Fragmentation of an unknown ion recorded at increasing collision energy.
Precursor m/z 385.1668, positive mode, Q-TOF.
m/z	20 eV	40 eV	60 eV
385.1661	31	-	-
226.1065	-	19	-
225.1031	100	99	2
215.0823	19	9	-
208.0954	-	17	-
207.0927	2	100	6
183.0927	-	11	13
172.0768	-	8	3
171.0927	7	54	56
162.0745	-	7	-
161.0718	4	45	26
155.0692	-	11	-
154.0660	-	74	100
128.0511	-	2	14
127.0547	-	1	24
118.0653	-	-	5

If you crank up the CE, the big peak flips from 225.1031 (C14H13N2O+) to 154.0660 (C11H8N+).
{"adduct": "[M+H]+", "fragments": "225.1031 C14H13N2O+, 215.0823 C12H11N2O2+, 207.0927 C14H11N2+, 183.0927 C12H11N2+, 171.0927 C11H11N2+, 161.0718 C9H9N2O+, 154.0660 C11H8N+", "formula": "C23H20N4O2", "smiles": "Cc1cccc2c(=O)n(CCC(=O)Nc3ccc(-c4ccccc4)cn3)cnc12"}
